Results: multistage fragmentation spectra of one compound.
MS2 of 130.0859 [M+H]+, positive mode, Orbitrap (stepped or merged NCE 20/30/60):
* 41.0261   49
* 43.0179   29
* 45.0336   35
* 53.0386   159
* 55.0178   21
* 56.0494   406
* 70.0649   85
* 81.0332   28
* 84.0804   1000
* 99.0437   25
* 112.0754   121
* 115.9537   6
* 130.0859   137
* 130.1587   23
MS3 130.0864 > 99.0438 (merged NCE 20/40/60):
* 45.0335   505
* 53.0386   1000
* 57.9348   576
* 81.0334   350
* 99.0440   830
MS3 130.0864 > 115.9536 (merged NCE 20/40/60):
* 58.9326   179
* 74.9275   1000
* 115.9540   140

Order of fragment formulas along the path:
C6H12NO2+ -(CH5N)-> C5H7O2+
Q: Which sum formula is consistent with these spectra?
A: C6H11NO2
Q: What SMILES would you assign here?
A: CNC1(C(=O)O)CCC1
